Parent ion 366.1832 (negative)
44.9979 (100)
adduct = [M+HCOO]-
formula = C17H24FN3O2
rdbe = 7
smiles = O=C(NCc1ccc(F)cc1)NCC1(N2CCOCC2)CCC1
instrument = Orbitrap ID-X
collision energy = NCE 60
